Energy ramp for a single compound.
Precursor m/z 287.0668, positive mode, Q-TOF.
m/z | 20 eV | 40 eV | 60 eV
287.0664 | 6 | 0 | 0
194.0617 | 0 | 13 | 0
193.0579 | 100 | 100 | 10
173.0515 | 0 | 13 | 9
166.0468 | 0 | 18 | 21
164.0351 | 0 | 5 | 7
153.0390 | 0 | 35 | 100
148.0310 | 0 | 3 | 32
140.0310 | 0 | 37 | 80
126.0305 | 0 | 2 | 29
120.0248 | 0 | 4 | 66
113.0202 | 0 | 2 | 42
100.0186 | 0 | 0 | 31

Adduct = [M+H]+
Fragments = 193.0579 C10H7F2N2+, 173.0515 C10H6FN2+, 113.0202 C6H3F2+
Formula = C12H12F2N2O2S
Smiles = CCS(=O)(=O)Cc1ccn(-c2c(F)cccc2F)n1
